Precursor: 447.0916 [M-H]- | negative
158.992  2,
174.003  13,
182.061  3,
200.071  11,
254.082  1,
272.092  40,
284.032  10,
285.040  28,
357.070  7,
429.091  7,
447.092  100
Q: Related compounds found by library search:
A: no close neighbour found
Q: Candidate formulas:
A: C25H18ClFN2O3 (-0.3 ppm), C21H20O11 (-3.8 ppm), C17H16F4N4O6 (-3.8 ppm); 176 CHNOPSFCl formulas within 5 ppm
Q: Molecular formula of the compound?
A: C21H20O11
Q: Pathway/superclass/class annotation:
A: Shikimates and Phenylpropanoids; Flavonoids
Q: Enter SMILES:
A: O=c1c(OC2OC(CO)C(O)C(O)C2O)c(-c2ccc(O)cc2)oc2cc(O)cc(O)c12
Q: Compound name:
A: Astragalin
Q: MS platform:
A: Orbitrap ID-X
Q: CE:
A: NCE 20%
